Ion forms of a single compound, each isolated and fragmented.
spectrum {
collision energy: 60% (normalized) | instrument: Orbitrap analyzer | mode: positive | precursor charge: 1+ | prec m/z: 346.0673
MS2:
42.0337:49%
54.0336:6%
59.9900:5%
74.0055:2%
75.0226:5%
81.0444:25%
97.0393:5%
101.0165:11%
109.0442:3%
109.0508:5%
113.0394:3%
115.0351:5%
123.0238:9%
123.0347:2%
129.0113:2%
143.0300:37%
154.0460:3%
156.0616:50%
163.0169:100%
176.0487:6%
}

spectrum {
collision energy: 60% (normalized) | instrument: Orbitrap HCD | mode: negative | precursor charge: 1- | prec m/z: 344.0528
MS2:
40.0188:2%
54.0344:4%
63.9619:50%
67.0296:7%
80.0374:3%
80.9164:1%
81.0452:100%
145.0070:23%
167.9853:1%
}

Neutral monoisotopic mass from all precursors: 345.0600 from 346.0673 as [M+H]+; 345.0601 from 344.0528 as [M-H]-.
1. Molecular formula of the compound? C13H13F2N3O4S
2. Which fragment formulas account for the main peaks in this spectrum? from the [M-H]- precursor, 81.0452 C4H5N2-, 67.0296 C3H3N2-, 63.9619 O2S-
3. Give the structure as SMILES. CN(C(C(=O)O)c1c(F)cccc1F)S(=O)(=O)c1cn(C)cn1
